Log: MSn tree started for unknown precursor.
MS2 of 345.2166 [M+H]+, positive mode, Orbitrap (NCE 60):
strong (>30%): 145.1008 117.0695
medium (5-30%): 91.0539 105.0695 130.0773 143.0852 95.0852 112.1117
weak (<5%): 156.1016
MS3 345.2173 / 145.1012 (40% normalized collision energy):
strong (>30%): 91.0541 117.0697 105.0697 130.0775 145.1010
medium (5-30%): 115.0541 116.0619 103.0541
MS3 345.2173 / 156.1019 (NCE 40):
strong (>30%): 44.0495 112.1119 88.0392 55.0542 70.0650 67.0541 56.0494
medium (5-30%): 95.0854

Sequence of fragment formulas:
C20H29N2O3+, minus C9H16N2O3 gives C11H13+
C20H29N2O3+, minus C12H15NO gives C8H14NO2+
formula	C20H28N2O3
smiles	CC1CC(CO)CN(C(=O)C(=O)NC2CC(C)(C)c3ccccc32)C1
